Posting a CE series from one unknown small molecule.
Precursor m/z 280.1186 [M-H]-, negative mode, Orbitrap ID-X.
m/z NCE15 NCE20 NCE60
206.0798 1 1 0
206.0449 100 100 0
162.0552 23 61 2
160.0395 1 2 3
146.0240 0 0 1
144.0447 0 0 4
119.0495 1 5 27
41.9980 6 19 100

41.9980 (CNO-) becomes the base peak at high energy, while 206.0449 (C10H8NO4-) holds that role at low energy.
What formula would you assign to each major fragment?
206.0449 C10H8NO4-, 162.0552 C9H8NO2-, 119.0495 C8H7O-, 41.9980 CNO-
Provide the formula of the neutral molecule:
C14H19NO5
Canonical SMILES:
CC(C)(C)OC(=O)NC(CC(=O)O)c1cccc(O)c1
